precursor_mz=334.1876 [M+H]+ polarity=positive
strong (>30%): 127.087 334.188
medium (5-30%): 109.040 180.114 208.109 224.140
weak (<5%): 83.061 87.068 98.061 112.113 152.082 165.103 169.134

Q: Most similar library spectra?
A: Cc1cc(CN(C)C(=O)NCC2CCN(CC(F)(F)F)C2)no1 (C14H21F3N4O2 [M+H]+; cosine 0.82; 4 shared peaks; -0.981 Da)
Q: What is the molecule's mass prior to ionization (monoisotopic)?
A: 333.1801
Q: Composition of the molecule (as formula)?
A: C16H23N5O3
Q: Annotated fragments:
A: 224.140 C11H18N3O2+, 208.109 C10H14N3O2+, 180.114 C9H14N3O+, 127.087 C6H11N2O+, 109.040 C5H5N2O+
Q: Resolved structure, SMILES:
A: CC(C)C(NC(=O)c1cc(CN(C)C)on1)c1nc(C2CC2)no1
Q: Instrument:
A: Bruker timsTOF Pro 2
Q: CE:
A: 20 eV
Q: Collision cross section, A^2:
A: 182.1
